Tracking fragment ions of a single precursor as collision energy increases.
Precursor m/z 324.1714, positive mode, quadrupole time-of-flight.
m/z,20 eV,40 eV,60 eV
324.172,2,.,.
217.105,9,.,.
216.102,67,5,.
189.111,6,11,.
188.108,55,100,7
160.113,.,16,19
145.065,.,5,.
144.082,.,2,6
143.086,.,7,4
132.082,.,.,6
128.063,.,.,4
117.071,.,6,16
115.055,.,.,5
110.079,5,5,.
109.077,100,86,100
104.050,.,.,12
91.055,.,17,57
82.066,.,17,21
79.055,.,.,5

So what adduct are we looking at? [M+H]+. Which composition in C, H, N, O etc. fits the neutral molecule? C19H21N3O2. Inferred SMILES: c1ccc(C(C(=O)Nc2ccncc2C)N2CCCCC2=O)cc1.
